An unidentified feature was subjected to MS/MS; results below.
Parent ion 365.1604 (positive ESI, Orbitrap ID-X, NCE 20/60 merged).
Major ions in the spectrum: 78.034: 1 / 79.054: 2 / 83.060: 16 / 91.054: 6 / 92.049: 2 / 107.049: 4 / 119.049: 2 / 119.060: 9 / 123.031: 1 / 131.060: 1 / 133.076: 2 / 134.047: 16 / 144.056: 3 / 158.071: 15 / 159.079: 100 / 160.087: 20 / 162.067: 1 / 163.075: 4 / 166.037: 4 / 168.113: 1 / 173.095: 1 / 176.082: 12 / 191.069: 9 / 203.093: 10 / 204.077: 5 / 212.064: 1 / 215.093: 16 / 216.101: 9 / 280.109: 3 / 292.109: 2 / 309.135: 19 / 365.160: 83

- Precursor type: [M+H]+
- What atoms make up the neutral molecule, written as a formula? C20H20N4O3
- Which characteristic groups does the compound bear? amide, benzene ring, pyridine, imidazole
- Predicted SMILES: Cc1nccn1-c1ccnc(C(=O)NCCc2ccc3c(c2)OCCO3)c1
